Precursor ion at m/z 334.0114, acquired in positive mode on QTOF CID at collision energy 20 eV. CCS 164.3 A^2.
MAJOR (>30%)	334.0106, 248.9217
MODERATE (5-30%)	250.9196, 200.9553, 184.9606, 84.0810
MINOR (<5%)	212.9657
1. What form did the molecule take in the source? [M+H]+
2. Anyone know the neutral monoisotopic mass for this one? 333.0034
3. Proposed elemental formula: C12H16BrNO3S
4. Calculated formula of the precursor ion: C12H17BrNO3S+
5. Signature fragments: 84.0810 = tetrahydropyridinium (piperidine type)
6. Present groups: methoxy; sulfonamide; benzene ring; piperidine; aryl bromide
7. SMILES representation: COc1cc(S(=O)(=O)N2CCCCC2)ccc1Br
